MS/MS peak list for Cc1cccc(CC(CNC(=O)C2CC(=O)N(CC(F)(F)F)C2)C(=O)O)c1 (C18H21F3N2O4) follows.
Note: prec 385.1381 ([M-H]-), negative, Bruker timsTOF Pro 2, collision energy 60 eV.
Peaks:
110.0255=7 98.0250=100(C4H4NO2-) 96.0098=3 70.0295=6(C3H4NO-)
